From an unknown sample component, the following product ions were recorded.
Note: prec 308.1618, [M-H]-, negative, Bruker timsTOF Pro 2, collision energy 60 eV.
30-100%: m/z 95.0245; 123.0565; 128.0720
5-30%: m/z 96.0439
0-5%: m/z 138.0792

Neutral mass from [M-H]-: 308.1618 + 1.0073 = 309.1691 Da.
Mass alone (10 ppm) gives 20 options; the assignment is C15H23N3O4, error +0.7 ppm, RDBE 6.
Top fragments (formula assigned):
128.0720 C6H10NO2-, loss of C9H12N2O2
123.0565 C6H7N2O-, loss of C9H15NO3
96.0439 C5H6NO-, loss of C10H16N2O3
95.0245 C4H3N2O-, loss of C11H19NO3
Give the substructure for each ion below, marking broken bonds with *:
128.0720 *N1CCC(C)(C(=O)O)C1
123.0565 *c1nc(C(C)(C)C)no1
95.0245 *CCc1nc(*)no1
Identified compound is 1-[3-(3-tert-butyl-1,2,4-oxadiazol-5-yl)propanoyl]-3-methylpyrrolidine-3-carboxylic acid; C15H23N3O4; CC1(C(=O)O)CCN(C(=O)CCc2nc(C(C)(C)C)no2)C1
